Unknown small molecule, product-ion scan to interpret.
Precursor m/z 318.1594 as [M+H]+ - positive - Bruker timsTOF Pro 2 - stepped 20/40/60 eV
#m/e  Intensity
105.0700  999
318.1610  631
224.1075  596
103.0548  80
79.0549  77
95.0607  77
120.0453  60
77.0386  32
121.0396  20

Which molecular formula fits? C20H19N3O. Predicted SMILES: Cc1ccccc1CNc1ccc(C(=O)Nc2cccnc2)cc1. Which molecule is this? 4-{[(2-methylphenyl)methyl]amino}-N-(pyridin-3-yl)benzamide.
